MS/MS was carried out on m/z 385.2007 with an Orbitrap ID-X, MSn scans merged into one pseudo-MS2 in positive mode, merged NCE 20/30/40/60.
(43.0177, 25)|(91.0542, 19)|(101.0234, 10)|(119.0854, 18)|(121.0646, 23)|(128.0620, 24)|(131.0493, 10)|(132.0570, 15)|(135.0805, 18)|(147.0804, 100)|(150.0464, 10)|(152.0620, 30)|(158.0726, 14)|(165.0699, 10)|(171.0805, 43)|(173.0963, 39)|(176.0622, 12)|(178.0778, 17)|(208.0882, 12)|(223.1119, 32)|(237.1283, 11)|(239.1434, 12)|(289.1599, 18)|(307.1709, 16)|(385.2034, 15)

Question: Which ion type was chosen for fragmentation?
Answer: [M+H-H2O]+
Question: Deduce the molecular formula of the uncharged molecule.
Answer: C23H30O6
Question: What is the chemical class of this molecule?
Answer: Steroids and steroid derivatives / Pregnane steroids
Question: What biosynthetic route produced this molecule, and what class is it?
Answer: Terpenoids; Steroids
Question: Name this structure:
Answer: prednisolone acetate
Question: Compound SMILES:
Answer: CC(=O)OCC(=O)C1(O)CCC2C3CCC4=CC(=O)C=CC4(C)C3C(O)CC21C
Question: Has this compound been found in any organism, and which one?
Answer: Rehmannia glutinosa
